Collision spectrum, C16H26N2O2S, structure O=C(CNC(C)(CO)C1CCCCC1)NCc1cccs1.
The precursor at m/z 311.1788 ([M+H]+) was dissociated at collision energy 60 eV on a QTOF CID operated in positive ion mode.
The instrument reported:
- Intense (above 30% of base peak): 97.0114
- Moderate (5-30%): 79.0546 81.0702
- Faint (below 5%): 133.0656
Collision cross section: 179.8
